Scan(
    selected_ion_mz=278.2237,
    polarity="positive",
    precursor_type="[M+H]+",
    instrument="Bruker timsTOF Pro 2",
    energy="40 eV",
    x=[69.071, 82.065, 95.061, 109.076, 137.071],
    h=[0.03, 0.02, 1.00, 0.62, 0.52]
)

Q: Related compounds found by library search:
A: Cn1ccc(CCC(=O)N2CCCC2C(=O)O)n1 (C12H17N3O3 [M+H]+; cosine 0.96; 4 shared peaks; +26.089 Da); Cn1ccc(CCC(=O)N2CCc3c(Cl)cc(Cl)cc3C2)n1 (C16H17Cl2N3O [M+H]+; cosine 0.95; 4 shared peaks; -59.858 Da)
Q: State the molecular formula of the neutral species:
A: C16H27N3O
Q: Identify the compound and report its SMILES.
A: CC(C1CCCCC1)N(C)C(=O)CCc1ccn(C)n1
